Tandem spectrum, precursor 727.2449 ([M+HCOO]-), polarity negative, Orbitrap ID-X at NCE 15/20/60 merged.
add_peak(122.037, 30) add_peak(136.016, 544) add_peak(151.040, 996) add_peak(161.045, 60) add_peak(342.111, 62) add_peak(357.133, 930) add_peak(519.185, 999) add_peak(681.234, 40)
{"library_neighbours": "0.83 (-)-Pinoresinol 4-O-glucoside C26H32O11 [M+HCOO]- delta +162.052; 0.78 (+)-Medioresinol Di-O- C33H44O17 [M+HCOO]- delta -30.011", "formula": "C32H42O16", "fragments": "519.185 C26H31O11-, 357.133 C20H21O6-, 342.111 C19H18O6-, 161.045 C6H9O5-, 151.040 C8H7O3-", "rdbe": "12", "class": "Lignan glycosides", "name": "Pinoresinol diglucoside", "smiles": "COc1cc(C2OCC3C(c4ccc(OC5OC(CO)C(O)C(O)C5O)c(OC)c4)OCC23)ccc1OC1OC(CO)C(O)C(O)C1O", "reported_from": "Eucommia ulmoides, Sedum sarmentosum, Eleutherococcus senticosus"}
